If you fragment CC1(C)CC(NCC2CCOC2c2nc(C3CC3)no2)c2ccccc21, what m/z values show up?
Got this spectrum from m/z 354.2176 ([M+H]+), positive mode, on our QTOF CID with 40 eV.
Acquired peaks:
Large (> 30 %): 145.1020. Medium (5–30 %): 117.0705 91.0548. Small (≤ 5 %): 130.0783 105.0704 143.0862.
CCS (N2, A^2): 185.9
